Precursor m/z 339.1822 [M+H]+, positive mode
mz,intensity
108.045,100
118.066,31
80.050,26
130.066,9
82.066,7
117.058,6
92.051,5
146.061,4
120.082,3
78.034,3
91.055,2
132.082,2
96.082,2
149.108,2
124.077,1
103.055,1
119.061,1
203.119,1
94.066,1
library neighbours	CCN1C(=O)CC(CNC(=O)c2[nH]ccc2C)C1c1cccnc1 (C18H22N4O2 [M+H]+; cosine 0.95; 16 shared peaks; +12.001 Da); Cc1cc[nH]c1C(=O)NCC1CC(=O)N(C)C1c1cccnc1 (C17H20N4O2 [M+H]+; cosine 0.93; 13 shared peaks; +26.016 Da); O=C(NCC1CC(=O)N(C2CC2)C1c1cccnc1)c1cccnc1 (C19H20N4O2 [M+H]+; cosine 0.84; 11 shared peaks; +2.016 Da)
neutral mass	338.1743
candidate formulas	C19H22N4O2 (+1.9 ppm), C9H20F2N10O2 (+3.1 ppm), C18H27ClN2O2 (-3.5 ppm), C12H27N4O5P (+8.9 ppm); 39 CHNOPSFCl formulas within 10 ppm
formula	C19H22N4O2
fragments	118.066 C8H8N+; 108.045 C6H6NO+; 80.050 C5H6N+
smiles	Cc1cc[nH]c1C(=O)NCC1CC(=O)N(C2CC2)C1c1cccnc1
instrument	Bruker timsTOF Pro 2
collision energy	60 eV
ccs	185.4
